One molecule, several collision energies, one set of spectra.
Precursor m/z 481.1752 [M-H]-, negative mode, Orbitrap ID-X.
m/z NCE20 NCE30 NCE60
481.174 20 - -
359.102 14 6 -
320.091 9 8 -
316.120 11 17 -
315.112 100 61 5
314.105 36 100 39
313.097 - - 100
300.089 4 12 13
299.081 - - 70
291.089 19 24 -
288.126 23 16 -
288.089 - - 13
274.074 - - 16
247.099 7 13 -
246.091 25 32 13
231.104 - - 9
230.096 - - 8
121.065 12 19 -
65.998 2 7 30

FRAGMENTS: 359.102 C21H15N2O4-, 315.112 C20H15N2O2-, 291.089 C18H13NO3-, 246.091 C17H12NO-, 121.065 C8H9O-, 65.998 C3NO-
FORMULA: C29H26N2O5
SMILES: Cc1noc(-c2ccc(-c3ccc(C4(C(=O)O)CC4)cc3)cc2)c1NC(=O)OC(C)c1ccccc1
